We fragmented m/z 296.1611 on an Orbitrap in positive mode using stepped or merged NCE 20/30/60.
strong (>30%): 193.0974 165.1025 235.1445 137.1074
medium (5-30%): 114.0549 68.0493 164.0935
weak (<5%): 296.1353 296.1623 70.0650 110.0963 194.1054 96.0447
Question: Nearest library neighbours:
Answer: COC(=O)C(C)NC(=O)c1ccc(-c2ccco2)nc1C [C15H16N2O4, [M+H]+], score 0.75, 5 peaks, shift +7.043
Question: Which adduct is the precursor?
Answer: [M+H]+
Question: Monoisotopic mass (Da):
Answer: 295.1532
Question: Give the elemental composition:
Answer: C14H21N3O4
Question: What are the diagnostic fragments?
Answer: 70.0650 = pyrrolinium (proline/pyrrolidine immonium)
Question: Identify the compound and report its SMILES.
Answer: CC(CC12CCCN1C(=O)C1CCCN1C2=O)OC(N)=O
